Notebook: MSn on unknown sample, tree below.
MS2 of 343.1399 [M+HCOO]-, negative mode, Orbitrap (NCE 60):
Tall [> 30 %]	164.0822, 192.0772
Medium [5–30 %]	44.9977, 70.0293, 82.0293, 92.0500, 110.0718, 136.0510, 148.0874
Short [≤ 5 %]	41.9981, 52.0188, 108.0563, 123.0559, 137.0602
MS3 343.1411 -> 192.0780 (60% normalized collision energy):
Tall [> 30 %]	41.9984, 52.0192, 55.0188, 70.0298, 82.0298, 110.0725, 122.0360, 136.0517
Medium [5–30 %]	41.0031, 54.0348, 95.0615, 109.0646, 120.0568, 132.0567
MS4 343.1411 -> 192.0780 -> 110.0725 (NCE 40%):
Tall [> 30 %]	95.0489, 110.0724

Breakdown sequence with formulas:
C17H19N4O4- -(C8H9NO2)-> C9H10N3O2- -(C4H2O2)-> C5H8N3-
Molecular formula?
C16H18N4O2
Molecule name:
N-(3,5-dimethyl-1H-pyrazol-4-yl)-5-oxo-1-phenylpyrrolidine-3-carboxamide
Connectivity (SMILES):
Cc1n[nH]c(C)c1NC(=O)C1CC(=O)N(c2ccccc2)C1
